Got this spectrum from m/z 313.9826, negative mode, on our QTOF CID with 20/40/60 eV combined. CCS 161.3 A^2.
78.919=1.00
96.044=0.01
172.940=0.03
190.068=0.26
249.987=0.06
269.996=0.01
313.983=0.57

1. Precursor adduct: [M-H]-
2. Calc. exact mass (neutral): 314.9906
3. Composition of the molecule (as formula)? C12H11BrFNO3
4. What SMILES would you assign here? c1(Br)cc(F)cc(C(=O)N2CCCC2C(=O)O)c1
